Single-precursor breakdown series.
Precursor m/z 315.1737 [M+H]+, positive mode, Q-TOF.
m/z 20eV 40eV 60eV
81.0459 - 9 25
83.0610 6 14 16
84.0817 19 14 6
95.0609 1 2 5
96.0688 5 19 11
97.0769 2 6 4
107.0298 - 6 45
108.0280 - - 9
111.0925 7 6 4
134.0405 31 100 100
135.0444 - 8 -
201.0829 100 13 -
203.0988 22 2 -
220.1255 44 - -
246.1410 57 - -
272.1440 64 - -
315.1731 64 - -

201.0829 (C12H10FN2+) is most intense at low collision energy but is overtaken by 134.0405 (C8H5FN+) at high collision energy.
Question: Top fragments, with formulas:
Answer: 272.1440 C15H17FN4+, 246.1410 C14H17FN3+, 220.1255 C12H15FN3+, 203.0988 C12H12FN2+, 201.0829 C12H10FN2+, 134.0405 C8H5FN+, 107.0298 C7H4F+, 84.0817 C5H10N+
Question: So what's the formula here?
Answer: C16H19FN6
Question: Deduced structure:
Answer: CN(C)C1CN(Cc2cccc(C#N)c2F)CC1n1ccnn1
